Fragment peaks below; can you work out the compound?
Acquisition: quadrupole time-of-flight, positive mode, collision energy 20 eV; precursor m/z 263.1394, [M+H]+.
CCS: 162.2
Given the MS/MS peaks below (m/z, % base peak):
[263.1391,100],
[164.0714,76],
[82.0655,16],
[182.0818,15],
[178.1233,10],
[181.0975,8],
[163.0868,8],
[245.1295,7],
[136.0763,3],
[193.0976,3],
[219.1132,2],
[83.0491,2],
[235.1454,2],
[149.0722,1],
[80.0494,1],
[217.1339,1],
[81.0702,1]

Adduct [M+H]+ -> M = 263.1394 - 1.0073 = 262.1321 Da
13 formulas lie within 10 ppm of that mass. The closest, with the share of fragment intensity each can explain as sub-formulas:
C14H18N2O3 +1.5 ppm, 100%
C9H19ClN6O +4.7 ppm, 92%
C8H19N6O2P +5.4 ppm, 100%
Coverage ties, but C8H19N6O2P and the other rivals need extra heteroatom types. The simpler C14H18N2O3 is right (+1.5 ppm; RDBE 7).
So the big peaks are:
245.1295 C14H17N2O2+, loss of water (H2O)
193.0976 C10H13N2O2+, loss of C4H6O
181.0975 C9H13N2O2+, loss of C5H6O
164.0714 C9H10NO2+, loss of C5H9NO
163.0868 C9H11N2O+, loss of C5H8O2
136.0763 C8H10NO+, loss of C6H9NO2
82.0655 C5H8N+, loss of C9H11NO3
Compound: 6-(2-cyclopentyl-1,3-oxazole-4-carbonyl)-3-oxa-6-azabicyclo[3.1.1]heptane. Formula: C14H18N2O3. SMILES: O=C(c1coc(C2CCCC2)n1)N1C2COCC1C2.
A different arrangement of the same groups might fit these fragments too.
